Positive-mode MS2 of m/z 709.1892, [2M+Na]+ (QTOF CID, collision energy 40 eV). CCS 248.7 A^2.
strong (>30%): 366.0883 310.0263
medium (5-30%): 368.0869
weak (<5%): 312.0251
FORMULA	C17H17N3O3S
PRECURSOR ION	C34H34N6NaO6S2+
RDBE	11
